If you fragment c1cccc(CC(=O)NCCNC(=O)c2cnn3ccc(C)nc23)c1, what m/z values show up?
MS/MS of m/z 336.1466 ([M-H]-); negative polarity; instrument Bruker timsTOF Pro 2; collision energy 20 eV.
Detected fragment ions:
m/z       int       ion
91.0549   2         C7H7-
132.0571  92        C7H6N3-
218.1051  55        C10H12N5O-
244.0845  14        C11H10N5O2-
336.1474  100       C18H18N5O2-
